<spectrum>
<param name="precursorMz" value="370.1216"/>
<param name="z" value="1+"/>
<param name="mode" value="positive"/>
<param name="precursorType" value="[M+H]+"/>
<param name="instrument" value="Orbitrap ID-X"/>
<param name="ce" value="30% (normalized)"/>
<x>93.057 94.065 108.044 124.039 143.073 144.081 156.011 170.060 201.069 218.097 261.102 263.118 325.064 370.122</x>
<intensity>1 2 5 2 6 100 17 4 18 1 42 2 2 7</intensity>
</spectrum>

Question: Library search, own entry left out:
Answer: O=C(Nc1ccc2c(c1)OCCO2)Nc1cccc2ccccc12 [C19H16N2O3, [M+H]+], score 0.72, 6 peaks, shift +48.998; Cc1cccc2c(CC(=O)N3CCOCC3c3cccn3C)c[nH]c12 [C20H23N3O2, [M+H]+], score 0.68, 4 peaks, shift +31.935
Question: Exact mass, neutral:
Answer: 369.1147
Question: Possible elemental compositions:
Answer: C19H19N3O3S (-1.1 ppm), C12H22ClFN5O3P (+2.8 ppm), C10H18F2N7O4P (+4.7 ppm); 53 CHNOPSFCl formulas within 5 ppm
Question: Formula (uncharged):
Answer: C19H19N3O3S
Question: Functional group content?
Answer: sulfonamide; urea; benzene ring
Question: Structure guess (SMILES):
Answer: CCNS(=O)(=O)c1ccc(NC(=O)Nc2cccc3ccccc23)cc1
